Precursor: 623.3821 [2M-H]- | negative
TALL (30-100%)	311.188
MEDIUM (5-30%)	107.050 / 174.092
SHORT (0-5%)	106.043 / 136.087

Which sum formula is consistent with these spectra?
C18H24N4O
What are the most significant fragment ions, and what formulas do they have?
311.188 C18H23N4O-; 174.092 C11H12NO-; 136.087 C7H10N3-; 107.050 C7H7O-; 106.043 C5H4N3-
What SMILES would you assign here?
Cn1c(CN(Cc2cccc(O)c2)CC2CC2)nnc1C1CC1
Which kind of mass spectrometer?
Bruker timsTOF Pro 2
Collision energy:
60 eV
Collision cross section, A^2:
246.0
